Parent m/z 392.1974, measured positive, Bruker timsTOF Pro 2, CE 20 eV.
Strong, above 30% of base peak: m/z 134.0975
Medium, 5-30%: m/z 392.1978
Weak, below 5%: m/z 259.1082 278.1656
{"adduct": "[M+H]+", "candidate_formulas": "C23H25N3O3 (+1.4 ppm), C14H30N7O2PS (-4.6 ppm), C12H31ClFN7O2S (-8.0 ppm), C15H32F2NO6P (-8.7 ppm); 80 CHNOPSFCl formulas within 10 ppm", "formula": "C23H25N3O3", "smiles": "Cc1cc(C)c(NC(=O)C2CCOC2c2cnn(-c3ccccc3)c2)cc1CO", "name": "(2S,3S)-N-[5-(hydroxymethyl)-2,4-dimethylphenyl]-2-(1-phenyl-1H-pyrazol-4-yl)oxolane-3-carboxamide"}
